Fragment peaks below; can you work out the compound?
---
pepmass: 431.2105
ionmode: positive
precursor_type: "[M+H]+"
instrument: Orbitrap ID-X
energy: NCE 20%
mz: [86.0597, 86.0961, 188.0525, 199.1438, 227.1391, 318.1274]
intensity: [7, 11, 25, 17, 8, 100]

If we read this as [M+H]+, the neutral should be 431.2105 - 1.0073 = 430.2032 Da.
The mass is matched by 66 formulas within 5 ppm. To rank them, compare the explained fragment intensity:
C17H31ClN8OS +0.5 ppm, 100%
C14H26N10O6 -1.1 ppm, 100%
C22H30N4O3S -1.5 ppm, 100%
C16H29F3N4O6 -1.6 ppm, 100%
C15H30N10OS2 -3.1 ppm, 100%
Coverage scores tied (C22H30N4O3S, C14H26N10O6); formula set to C22H30N4O3S (-1.5 ppm, RDBE 10).
Peak-by-peak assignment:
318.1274 C16H20N3O2S+, loss of C6H11NO
227.1391 C11H19N2O3+, loss of C11H12N2S
199.1438 C10H19N2O2+, loss of C12H12N2OS
188.0525 C11H10NS+, loss of C11H21N3O3
86.0961 C5H12N+, loss of C17H19N3O3S
86.0597 C4H8NO+, loss of C18H23N3O2S
Interpreted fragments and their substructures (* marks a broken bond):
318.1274 *N1CC(O)CC1C(=O)NCc1ccc(-c2scnc2C)cc1
227.1391 *C(=O)C1CC(O)CN1C(=O)C(N)C(C)(C)C
199.1438 *C1CC(O)CN1C(=O)C(N)C(C)(C)C
188.0525 *Cc1ccc(-c2scnc2C)cc1
Solution: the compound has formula C22H30N4O3S and SMILES Cc1ncsc1-c1ccc(CNC(=O)C2CC(O)CN2C(=O)C(N)C(C)(C)C)cc1.
